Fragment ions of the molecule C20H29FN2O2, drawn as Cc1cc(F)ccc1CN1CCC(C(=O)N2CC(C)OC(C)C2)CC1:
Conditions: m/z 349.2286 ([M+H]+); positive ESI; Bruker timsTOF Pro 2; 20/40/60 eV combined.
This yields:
strong (>30%): 123.061 [C8H8F+] 349.229 [C20H30FN2O2+]
medium (5-30%): 77.039 [C6H5+] 103.055 [C8H7+] 234.130 [C14H17FNO+]
weak (<5%): 82.065 [C5H8N+]
CCS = 188.1
